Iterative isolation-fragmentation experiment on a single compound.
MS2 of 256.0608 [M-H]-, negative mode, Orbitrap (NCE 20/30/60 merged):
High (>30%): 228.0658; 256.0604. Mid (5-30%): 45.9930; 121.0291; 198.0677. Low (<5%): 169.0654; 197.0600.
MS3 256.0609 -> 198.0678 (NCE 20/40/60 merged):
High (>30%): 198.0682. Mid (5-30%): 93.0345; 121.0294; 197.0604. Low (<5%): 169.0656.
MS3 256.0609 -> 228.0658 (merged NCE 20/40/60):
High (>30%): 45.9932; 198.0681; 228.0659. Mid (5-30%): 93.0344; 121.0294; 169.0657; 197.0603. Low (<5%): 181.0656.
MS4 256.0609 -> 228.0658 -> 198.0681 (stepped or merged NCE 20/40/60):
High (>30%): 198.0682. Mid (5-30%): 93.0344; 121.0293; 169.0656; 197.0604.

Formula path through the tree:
C14H10NO4- -(CNO2)-> C13H10O2-
C14H10NO4- -(CO)-> C13H10NO3- -(NO)-> C13H10O2-
FORMULA: C14H11NO4
SMILES: O=Cc1cc(Cc2ccccc2)cc([N+](=O)[O-])c1O
